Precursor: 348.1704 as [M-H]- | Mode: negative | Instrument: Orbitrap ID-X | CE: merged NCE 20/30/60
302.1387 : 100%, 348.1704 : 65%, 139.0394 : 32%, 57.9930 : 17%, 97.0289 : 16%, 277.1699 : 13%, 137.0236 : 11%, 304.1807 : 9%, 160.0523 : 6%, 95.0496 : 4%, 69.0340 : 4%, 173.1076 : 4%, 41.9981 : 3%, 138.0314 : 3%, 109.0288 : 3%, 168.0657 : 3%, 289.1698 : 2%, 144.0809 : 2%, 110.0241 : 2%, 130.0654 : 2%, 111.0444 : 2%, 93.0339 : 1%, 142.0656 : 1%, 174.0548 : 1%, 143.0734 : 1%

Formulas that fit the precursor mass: C19H22F3N3 (+3.1 ppm), C21H23N3O2 (-3.9 ppm), C13H24FN5O5 (+4.4 ppm), C11H26F3N5O2S (+5.0 ppm); 20 CHNOPSFCl formulas within 5 ppm
Deduce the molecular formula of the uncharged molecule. C21H23N3O2
What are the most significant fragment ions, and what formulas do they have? 304.1807 C20H22N3-, 277.1699 C19H21N2-, 173.1076 C11H13N2-, 57.9930 CNO2-, 41.9981 CNO-
RDBE: 12
Chemotaxonomic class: Indoles and derivatives / Tryptamines and derivatives
Any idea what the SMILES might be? Cc1[nH]c2ccccc2c1CCNCc1ccc(C=CC(=O)NO)cc1
Name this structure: Panobinostat
